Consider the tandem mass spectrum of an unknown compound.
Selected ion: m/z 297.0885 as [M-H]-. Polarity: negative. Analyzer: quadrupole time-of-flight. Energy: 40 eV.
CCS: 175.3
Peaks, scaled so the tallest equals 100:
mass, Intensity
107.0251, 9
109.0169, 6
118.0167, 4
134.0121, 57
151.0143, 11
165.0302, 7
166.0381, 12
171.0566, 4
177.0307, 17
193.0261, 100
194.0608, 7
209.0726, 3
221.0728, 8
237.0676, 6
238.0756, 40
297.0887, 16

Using [M-H]-, the arithmetic 297.0885 + 1.0073 gives 298.0958 Da for M.
Neutral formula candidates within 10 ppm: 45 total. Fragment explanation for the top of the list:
C9H14N8O2S -0.9 ppm, 100%
C16H14N2O4 +1.4 ppm, 100%
C13H15FN2O5 -2.4 ppm, 97%
C8H19ClN6O2S -7.0 ppm, 92%
Fragment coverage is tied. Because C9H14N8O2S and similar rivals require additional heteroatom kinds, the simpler C16H14N2O4 is chosen (+1.4 ppm; RDBE 11).
The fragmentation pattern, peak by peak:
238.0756 C14H10N2O2-, loss of C2H3O2
193.0261 C8H5N2O4-, loss of C8H8
177.0307 C8H5N2O3-, loss of C8H8O
166.0381 C7H6N2O3-, loss of C9H7O
151.0143 C6H3N2O3-, loss of C10H10O
134.0121 C6H2N2O2-, loss of C10H11O2
107.0251 C5H3N2O-, loss of C11H10O3
Compound: C=Cc1ccc(C(=O)Nc2cc(C(=O)OC)c[nH]c2=O)cc1; Formula: C16H14N2O4
